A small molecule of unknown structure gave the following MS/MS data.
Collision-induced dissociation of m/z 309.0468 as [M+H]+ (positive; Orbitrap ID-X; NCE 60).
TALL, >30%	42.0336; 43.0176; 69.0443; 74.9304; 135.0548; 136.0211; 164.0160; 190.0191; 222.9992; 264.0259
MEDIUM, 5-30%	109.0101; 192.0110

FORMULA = C12H12N4O2S2
NAME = N-(3-cyano-4,5-dimethyl-2-furyl)-2-[(5-methyl-1,3,4-thiadiazol-2-yl)sulfanyl]acetamide
SMILES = Cc1nnc(SCC(=O)Nc2oc(C)c(C)c2C#N)s1
